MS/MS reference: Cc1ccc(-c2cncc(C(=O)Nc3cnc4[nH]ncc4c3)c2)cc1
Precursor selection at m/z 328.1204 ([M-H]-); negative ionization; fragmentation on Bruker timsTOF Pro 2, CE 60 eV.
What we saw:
+ [below 5%]: 297.069	177.070
++ [5-30%]: 168.081
+++ [above 30% of base peak]: 159.032 [C7H3N4O-]	159.025
Collision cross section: 205.5
